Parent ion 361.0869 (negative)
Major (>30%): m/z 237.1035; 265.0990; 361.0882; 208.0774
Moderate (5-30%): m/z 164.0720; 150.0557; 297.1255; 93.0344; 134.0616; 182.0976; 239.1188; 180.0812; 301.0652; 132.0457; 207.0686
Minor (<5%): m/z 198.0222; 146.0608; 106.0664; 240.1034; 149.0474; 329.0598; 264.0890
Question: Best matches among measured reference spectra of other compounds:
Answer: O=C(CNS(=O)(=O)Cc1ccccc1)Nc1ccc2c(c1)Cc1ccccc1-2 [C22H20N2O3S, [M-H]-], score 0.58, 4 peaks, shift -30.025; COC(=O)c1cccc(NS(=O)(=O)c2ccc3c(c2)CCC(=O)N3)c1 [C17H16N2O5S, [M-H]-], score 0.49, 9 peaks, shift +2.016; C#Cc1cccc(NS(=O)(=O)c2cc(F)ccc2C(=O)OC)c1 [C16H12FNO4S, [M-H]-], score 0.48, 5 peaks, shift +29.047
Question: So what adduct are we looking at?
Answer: [M-H]-
Question: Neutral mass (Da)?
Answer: 362.0936
Question: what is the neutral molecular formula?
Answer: C17H18N2O5S
Question: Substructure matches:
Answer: ester; amide; methoxy; aniline nitrogen; sulfonamide; benzene ring
Question: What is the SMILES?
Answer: CNC(=O)c1ccc(S(=O)(=O)Nc2cccc(C)c2C(=O)OC)cc1
Question: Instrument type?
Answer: Bruker timsTOF Pro 2
Question: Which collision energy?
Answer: 40 eV
Question: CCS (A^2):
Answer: 186.3
